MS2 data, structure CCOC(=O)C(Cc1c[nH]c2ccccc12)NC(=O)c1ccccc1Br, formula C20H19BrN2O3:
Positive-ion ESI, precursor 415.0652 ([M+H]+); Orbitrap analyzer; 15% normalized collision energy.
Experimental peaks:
130.0650 144 = C9H8N+
182.9442 203 = C7H4BrO+
188.0705 55 = C11H10NO2+
216.1017 160 = C13H14NO2+
341.0284 1000 = C17H14BrN2O+
369.0232 266 = C18H14BrN2O2+
415.0654 51 = C20H20BrN2O3+
